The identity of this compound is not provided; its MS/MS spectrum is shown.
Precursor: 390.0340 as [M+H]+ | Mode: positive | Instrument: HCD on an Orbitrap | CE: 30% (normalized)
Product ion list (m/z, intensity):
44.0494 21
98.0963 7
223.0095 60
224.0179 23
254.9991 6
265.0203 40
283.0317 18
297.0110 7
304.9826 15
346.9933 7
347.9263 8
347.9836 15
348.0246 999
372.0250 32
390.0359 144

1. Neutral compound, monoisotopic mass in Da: 389.0271
2. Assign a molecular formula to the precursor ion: C14H17ClN3O4S2+
3. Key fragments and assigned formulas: 372.0250 C14H15ClN3O3S2+, 348.0246 C12H15ClN3O3S2+, 265.0203 C12H10ClN2OS+
4. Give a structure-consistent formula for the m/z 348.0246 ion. C12H15ClN3O3S2+
5. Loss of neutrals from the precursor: H2O (water) to 372.0250, C2H2O (ketene) to 348.0246
6. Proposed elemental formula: C14H16ClN3O4S2
7. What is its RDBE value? 8
8. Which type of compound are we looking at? Benzenoids > Benzene and substituted derivatives > Benzenesulfonamides
9. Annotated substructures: amide, alcohol, sulfonamide, benzene ring, thiazole, aryl chloride
10. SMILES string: CC(=O)Nc1nc(C)c(-c2ccc(Cl)c(S(=O)(=O)NCCO)c2)s1
11. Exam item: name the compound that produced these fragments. PIK-93
